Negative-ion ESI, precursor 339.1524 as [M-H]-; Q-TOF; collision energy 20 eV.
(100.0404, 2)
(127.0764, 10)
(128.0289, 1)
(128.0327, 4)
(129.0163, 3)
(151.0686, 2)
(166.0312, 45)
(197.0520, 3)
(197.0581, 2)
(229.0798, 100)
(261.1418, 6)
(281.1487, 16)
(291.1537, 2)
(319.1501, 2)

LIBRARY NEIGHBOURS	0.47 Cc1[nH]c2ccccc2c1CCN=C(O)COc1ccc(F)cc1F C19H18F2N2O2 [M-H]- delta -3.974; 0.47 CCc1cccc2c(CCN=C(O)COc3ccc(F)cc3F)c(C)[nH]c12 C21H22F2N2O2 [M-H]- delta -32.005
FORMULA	C17H22F2N2O3
NAME	N-[2-(cyclohexylformamido)ethyl]-2-(2,5-difluorophenoxy)acetamide
SMILES	O=C(COc1cc(F)ccc1F)NCCNC(=O)C1CCCCC1
